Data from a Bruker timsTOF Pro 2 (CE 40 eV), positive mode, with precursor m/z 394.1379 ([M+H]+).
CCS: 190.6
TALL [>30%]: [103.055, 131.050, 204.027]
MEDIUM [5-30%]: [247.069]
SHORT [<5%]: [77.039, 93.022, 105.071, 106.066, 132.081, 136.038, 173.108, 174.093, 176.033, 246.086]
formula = C19H18F3N3O3
smiles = O=C1CC(c2ccccc2)N(C(=O)c2ccc(OCC(F)(F)F)nc2)CCN1
name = 7-phenyl-1-[6-(2,2,2-trifluoroethoxy)pyridine-3-carbonyl]-1,4-diazepan-5-one
